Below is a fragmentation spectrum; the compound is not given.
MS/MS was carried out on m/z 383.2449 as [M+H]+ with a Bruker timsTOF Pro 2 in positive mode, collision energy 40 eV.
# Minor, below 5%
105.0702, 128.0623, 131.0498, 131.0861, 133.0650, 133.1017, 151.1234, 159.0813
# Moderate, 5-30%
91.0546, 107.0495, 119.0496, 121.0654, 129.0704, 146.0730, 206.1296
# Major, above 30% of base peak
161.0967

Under [M+H]+, neutral M equals 383.2449 - 1.0073 = 382.2376 Da.
Mass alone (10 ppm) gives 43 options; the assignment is C22H30N4O2, error +2.0 ppm, RDBE 10.
Key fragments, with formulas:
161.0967 C11H13O+, loss of C11H18N4O
146.0730 C8H8N3+, loss of C14H23NO2
121.0654 C8H9O+, loss of C14H22N4O
119.0496 C8H7O+, loss of C14H24N4O
91.0546 C7H7+, loss of C15H24N4O2; benzyl/tropylium
Substructures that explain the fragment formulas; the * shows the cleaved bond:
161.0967 *C(c1ccc(OC)cc1)C1CC1
121.0654 *C(*)c1ccc(OC)cc1
119.0496 *C(*)c1ccc(OC)cc1
Taken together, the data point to O(C)c1ccc(C(NC(=O)N2CCc3c(nc(C(C)C)n3C)C2)C2CC2)cc1 (C22H30N4O2).
